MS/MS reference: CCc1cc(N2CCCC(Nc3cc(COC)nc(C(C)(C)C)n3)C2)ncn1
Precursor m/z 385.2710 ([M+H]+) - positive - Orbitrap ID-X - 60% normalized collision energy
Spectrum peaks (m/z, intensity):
Large [over 30%] | 136.0870 [C7H10N3+] / 162.1027 [C9H12N3+] / 190.1340 [C11H16N3+]
Medium [5 to 30%] | 196.1445 [C10H18N3O+] / 262.1916 [C15H24N3O+]
Small [up to 5%] | 67.0542 [C5H7+] / 84.0808 [C5H10N+] / 107.0604 [C6H7N2+] / 124.0871 [C6H10N3+] / 175.1106 / 216.1498 [C13H18N3+]
